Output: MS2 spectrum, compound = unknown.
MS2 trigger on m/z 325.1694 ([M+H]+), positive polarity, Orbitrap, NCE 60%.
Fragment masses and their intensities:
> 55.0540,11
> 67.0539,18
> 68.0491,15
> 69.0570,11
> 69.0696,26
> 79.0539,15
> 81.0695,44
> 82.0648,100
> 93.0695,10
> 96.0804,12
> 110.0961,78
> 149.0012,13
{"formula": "C15H24N4O2S", "groups": "secondary amine, sulfonamide, pyrrolidine, pyrazole", "smiles": "O=S(=O)(NC1CCNC12CCC2)c1ccnn1CC1CCC1"}
